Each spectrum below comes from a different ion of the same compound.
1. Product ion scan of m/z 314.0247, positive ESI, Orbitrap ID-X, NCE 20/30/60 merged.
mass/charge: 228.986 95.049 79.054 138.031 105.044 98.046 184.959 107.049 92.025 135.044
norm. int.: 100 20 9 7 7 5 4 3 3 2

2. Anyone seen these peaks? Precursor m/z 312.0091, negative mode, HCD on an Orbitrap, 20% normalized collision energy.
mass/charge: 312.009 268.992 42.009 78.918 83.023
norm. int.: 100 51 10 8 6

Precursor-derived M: 313.0174 from 314.0247 as [M+H]+; 313.0164 from 312.0091 as [M-H]-.
formula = C10H12BrN5O2
fragments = from the [M-H]- precursor, 83.023 CHN5-, 78.918 Br-
smiles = COc1cc(CNc2nn[nH]n2)cc(Br)c1OC
